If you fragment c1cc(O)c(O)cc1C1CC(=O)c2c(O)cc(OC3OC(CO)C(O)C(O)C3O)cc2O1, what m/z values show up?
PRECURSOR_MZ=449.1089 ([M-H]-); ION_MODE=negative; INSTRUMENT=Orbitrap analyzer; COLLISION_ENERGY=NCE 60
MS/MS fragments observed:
> 30 %: [135.044 / 151.003]
5–30 %: [107.013 / 175.003]
≤ 5 %: [65.003 / 83.013 / 109.029 / 125.024 / 287.055]
